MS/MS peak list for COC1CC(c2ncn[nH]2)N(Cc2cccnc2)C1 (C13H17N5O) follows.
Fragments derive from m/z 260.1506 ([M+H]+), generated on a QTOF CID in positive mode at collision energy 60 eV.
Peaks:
abundant: m/z 92.0503
less abundant: m/z 94.0651, 108.0565, 135.0673
low abundance: m/z 80.0498, 81.0452, 93.0453, 120.0566
